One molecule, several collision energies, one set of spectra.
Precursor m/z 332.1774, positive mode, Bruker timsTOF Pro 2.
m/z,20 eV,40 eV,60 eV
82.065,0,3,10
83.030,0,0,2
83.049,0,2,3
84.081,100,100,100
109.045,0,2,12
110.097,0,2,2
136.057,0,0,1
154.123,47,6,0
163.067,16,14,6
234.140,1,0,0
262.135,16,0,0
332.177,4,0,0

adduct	[M+H]+
fragments	262.135 C14H17FN3O+; 163.067 C9H8FN2+; 154.123 C9H16NO+; 109.045 C7H6F+; 84.081 C5H10N+
formula	C18H22FN3O2
smiles	c1c(-c2noc(CN(CC3CCOC3)C3CC3)n2)ccc(C)c1F
